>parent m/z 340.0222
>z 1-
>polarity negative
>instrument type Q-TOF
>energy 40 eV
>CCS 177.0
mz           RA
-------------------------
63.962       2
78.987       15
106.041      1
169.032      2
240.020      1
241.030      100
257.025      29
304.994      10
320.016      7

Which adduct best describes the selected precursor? [M-H]-
So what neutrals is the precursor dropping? FH (hydrogen fluoride) to 320.016
Anyone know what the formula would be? C15H13ClFNO3S
Structure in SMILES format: Cc1ccc(S(C)(=O)=O)cc1C(=O)Nc1cccc(Cl)c1F
